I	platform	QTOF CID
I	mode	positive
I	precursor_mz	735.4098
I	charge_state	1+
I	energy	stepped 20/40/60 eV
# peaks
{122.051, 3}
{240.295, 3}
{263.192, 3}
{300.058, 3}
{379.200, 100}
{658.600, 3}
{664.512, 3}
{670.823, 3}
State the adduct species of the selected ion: [2M+Na]+
Monoisotopic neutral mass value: 356.2100
Q: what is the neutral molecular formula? C21H28N2O3
